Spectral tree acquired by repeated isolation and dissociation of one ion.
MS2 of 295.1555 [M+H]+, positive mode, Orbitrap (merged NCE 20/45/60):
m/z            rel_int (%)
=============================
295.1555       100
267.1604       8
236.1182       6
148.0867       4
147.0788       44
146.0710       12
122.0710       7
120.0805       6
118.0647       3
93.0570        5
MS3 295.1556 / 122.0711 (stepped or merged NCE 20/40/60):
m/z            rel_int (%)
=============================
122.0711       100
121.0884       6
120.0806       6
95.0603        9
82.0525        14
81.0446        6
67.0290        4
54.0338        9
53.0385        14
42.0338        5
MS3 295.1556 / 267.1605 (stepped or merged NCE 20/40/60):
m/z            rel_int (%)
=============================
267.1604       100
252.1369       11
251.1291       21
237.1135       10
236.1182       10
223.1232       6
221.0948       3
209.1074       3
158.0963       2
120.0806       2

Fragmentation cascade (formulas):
C17H19N4O+, minus CO gives C16H19N4+
formula: C17H18N4O
smiles: Cc1cccc(N(C)C(=O)c2cc(C)nc3n[nH]c(C)c23)c1
